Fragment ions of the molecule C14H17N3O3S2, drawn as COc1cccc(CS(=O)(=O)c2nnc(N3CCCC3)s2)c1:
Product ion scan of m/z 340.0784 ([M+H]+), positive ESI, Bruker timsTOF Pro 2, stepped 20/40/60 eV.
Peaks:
small, up to 5%: 261.0939, 106.0419 | medium, 5 to 30%: 114.0377, 102.0377, 97.0765, 78.0467 [C6H6+], 77.0391 [C6H5+] | large, over 30%: 340.0790 [C14H18N3O3S2+], 276.1169, 121.0653 [C8H9O+], 91.0548 [C7H7+]
CCS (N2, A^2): 173.5
